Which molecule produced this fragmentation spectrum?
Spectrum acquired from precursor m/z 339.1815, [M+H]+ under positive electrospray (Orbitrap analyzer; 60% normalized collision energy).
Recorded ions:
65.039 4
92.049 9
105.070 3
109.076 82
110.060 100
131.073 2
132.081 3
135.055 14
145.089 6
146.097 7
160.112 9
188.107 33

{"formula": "C19H22N4O2", "smiles": "Cc1ccc(N2CC(NC(=O)NCc3ccccn3)CC2=O)cc1C"}
